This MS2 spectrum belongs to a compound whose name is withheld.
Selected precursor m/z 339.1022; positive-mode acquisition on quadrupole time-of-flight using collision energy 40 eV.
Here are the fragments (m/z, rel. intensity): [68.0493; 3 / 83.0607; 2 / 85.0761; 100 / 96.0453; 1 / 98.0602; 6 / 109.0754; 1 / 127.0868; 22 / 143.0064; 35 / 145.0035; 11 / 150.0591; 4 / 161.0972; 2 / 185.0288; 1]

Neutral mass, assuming [M+H]+: 339.1022 - 1.0073 = 338.0949 Da.
Mass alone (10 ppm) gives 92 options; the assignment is C15H16ClFN4O2, error +1.0 ppm, RDBE 9.
Peak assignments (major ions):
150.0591 C8H7FN2+, loss of C7H10ClN2O2
143.0064 C7H5ClF+, loss of C8H12N4O2
127.0868 C6H11N2O+, loss of C9H6ClFN2O
98.0602 C5H8NO+, loss of C10H9ClFN3O
85.0761 C4H9N2+, loss of C11H8ClFN2O2
Q: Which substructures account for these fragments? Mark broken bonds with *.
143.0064 *Cc1c(F)cccc1Cl
127.0868 *C1(N)CCN(C(C)=O)C1
98.0602 *CCN(C*)C(C)=O
85.0761 *N1CCC(*)(N)C1
Answer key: 1-(3-amino-3-{3-[(2-chloro-6-fluorophenyl)methyl]-1,2,4-oxadiazol-5-yl}pyrrolidin-1-yl)ethan-1-one (C15H16ClFN4O2); SMILES CC(=O)N1CCC(N)(c2nc(Cc3c(F)cccc3Cl)no2)C1
